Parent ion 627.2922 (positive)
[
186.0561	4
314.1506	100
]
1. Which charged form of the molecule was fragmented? [2M+H]+
2. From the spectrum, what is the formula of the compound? C17H19N3O3
3. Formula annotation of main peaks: 314.1506 C17H20N3O3+; 186.0561 C11H8NO2+
4. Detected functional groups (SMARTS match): amide, benzene ring, pyridine, pyrrolidine
5. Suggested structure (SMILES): C1C(C)C(C(N)=O)CN1C(=O)c1cn(C)c(=O)c2ccccc12
6. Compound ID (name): (3S,4S)-4-methyl-1-(2-methyl-1-oxo-1,2-dihydroisoquinoline-4-carbonyl)pyrrolidine-3-carboxamide
7. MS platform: Bruker timsTOF Pro 2
8. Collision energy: 20 eV
9. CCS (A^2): 235.9
